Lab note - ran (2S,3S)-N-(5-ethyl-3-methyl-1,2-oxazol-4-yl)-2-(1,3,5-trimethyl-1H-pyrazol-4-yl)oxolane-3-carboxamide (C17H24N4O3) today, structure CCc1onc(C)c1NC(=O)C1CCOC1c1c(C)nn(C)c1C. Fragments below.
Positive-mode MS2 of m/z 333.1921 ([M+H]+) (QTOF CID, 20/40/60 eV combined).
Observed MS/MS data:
strong (>30%): 137.0716 333.1931
medium (5-30%): 111.0922 137.1079 139.0870 153.0663 181.1342
Ion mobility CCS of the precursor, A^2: 183.0
